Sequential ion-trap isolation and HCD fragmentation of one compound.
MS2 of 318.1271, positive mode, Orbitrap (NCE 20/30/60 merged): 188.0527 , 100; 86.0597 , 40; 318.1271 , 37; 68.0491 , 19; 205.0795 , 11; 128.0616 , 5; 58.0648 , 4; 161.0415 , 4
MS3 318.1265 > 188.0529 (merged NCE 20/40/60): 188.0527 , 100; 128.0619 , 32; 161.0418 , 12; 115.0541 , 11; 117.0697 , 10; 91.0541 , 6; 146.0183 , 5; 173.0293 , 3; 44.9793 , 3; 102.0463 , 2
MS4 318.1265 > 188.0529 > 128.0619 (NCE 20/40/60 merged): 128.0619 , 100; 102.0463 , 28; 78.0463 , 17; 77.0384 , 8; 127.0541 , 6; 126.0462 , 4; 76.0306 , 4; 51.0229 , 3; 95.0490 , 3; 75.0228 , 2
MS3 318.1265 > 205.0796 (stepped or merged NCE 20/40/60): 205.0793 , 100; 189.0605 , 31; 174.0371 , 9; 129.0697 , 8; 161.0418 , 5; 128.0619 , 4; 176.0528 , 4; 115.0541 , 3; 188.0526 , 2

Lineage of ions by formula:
C16H20N3O2S+ -(C5H10N2O2)-> C11H10NS+
C16H20N3O2S+ -(C5H7NO2)-> C11H13N2S+
1. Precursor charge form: [M+H]+
2. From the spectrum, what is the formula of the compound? C16H19N3O2S
3. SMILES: C1C(O)CNC1C(=O)NCc1ccc(-c2scnc2C)cc1
